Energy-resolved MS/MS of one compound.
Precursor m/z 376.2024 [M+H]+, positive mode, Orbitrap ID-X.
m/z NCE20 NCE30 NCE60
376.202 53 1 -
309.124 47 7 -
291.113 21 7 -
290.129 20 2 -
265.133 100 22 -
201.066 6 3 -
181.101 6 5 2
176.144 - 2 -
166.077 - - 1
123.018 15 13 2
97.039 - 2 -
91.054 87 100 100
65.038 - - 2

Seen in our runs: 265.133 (C17H17N2O+) tops the low-energy scan, 91.054 (C7H7+) tops the high-energy scan.
Molecular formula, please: C23H25N3O2
Any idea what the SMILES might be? O=C(NC1CCCC1)c1cn(Cc2ccccc2)nc1OCc1ccccc1
